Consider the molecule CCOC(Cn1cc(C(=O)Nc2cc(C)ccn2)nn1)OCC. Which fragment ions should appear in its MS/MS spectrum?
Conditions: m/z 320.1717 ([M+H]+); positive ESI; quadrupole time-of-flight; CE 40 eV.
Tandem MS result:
72.0443 14
72.0807 23
92.0495 60
100.0759 100
109.0764 14
119.0608 43
121.0767 20
132.0686 19
133.0763 26
135.0558 28
145.0762 21
148.0636 11
149.0712 29
160.0874 15
161.0717 13
172.0873 21
173.0711 9
188.0823 24
189.0889 14
200.0818 12
